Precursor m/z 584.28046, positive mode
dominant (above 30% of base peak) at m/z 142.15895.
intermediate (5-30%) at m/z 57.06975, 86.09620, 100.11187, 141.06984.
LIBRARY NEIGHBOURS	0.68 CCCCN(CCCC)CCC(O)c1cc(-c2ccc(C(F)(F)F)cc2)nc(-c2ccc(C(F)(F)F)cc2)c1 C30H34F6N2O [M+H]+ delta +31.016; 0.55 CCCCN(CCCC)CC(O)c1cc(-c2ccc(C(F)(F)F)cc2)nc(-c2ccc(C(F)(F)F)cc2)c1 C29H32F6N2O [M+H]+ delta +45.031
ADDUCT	[M+H]+
NEUTRAL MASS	583.2732
FORMULA	C33H43Cl2N3O2
FRAGMENTS	142.15895 C9H20N+, 141.06984 C11H9+, 86.09620 C5H12N+
RDBE	13
SMILES	CC(C)CN(CC(=O)N1CCN(CC(OCc2ccc3ccccc3c2)c2ccc(Cl)cc2Cl)CC1)CC(C)C
INSTRUMENT	Orbitrap ID-X
COLLISION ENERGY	NCE 45
